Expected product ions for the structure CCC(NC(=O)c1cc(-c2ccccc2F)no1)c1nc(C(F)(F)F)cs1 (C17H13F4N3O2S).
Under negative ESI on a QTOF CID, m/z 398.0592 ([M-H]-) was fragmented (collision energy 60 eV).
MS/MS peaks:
81.976 100 C3NS-
124.967 80
131.972 20 C4F2NS-
151.978 23 C4HF3NS-
Ion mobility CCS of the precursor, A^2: 192.6
